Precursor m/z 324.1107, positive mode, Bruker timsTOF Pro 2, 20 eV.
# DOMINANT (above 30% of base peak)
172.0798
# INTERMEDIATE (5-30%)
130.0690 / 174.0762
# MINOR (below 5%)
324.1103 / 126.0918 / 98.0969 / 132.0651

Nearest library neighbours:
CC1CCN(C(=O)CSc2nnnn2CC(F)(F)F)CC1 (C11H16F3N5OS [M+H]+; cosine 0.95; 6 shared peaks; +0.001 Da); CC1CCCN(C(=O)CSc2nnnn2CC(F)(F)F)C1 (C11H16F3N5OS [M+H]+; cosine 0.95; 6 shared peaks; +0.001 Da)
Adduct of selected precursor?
[M+H]+
Which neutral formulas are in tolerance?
C13H20ClF2N3S (-0.1 ppm), C11H16F3N5OS (+2.0 ppm), C21H13N3O (-7.5 ppm), C13H15ClFN7 (-8.4 ppm); 54 CHNOPSFCl formulas within 10 ppm
Which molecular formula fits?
C11H16F3N5OS
Write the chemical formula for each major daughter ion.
130.0690 C6H12NS+, 126.0918 C7H12NO+, 98.0969 C6H12N+
Which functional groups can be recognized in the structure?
amide; thioether; piperidine; trifluoromethyl
Identify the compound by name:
1-(2-methylpiperidin-1-yl)-2-{[1-(2,2,2-trifluoroethyl)-1H-1,2,3,4-tetrazol-5-yl]sulfanyl}ethan-1-one
Q: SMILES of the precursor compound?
CC1CCCCN1C(=O)CSc1nnnn1CC(F)(F)F
